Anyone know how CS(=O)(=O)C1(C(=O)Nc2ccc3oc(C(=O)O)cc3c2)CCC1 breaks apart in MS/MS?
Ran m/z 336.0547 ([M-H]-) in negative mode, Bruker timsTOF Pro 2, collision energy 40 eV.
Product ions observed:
63.962	26
78.986	379
118.009	35
133.033	205
158.025	999
169.066	233
184.041	202
212.072	137
256.062	26
Collision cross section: 178.7
